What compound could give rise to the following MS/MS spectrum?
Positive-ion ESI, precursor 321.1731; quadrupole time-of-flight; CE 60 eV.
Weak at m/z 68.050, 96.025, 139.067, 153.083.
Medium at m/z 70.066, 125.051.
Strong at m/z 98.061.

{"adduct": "[M+H]+", "precursor_ion": "C16H22FN4O2+", "diagnostic_ions": "70.066 = pyrrolinium (proline/pyrrolidine immonium)", "formula": "C16H21FN4O2", "rdbe": "8", "groups": "amide, lactam, aniline nitrogen, pyridine, aryl fluoride", "smiles": "CN1C(=O)CCC1C(=O)N1CCCN(c2ncccc2F)CC1"}
